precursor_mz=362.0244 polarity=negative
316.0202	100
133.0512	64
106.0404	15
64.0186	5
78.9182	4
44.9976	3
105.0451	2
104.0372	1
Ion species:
[M+HCOO]-
Neutral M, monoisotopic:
317.0276
Candidate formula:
C13H12BrN5
Peak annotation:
133.0512 C6H5N4-, 78.9182 Br-
Any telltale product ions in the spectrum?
78.9182 = bromide
Write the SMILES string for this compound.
Cc1nnc2ccc(NCc3ccc(Br)cc3)nn12
Instrument:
Orbitrap ID-X
Which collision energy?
NCE 15/20/60 merged
